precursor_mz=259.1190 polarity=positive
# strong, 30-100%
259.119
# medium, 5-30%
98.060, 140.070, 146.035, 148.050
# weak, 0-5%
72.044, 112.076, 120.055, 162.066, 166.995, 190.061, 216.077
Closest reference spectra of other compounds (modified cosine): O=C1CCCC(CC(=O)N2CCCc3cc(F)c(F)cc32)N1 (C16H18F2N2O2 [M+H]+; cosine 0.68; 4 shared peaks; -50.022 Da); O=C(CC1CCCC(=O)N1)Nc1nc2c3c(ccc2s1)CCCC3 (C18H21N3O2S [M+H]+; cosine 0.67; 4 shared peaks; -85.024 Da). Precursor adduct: [M+H]+. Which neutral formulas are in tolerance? C13H14N4O2 (+0.2 ppm), C9H19FO7 (+0.9 ppm), C8H17F3N4S (-3.4 ppm); 8 CHNOPSFCl formulas within 5 ppm. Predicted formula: C13H14N4O2. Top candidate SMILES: O=C(c1cnn2ccncc12)N1CCOCC12CC2. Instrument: Orbitrap ID-X. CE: NCE 20%.
